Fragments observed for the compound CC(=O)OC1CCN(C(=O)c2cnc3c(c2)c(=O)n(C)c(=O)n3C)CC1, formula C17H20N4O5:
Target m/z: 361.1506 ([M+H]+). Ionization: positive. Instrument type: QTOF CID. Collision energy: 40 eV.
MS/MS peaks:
strong (>30%): 218.056
medium (5-30%): 161.035 190.062
